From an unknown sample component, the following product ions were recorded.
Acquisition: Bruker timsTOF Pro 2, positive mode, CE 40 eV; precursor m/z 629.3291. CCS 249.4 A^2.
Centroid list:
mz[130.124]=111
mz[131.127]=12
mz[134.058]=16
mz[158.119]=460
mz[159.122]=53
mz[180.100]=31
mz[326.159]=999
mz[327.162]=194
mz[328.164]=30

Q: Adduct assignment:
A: [2M+Na]+
Q: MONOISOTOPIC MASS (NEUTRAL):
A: 303.1695
Q: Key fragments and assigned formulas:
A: 326.159 C15H21N5NaO2+; 180.100 C8H15NNaO2+; 158.119 C8H16NO2+; 130.124 C7H16NO+
Q: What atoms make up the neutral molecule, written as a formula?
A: C15H21N5O2
Q: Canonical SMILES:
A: CCOC(=O)C(C)(C)N(C)Cc1nnnn1-c1ccccc1
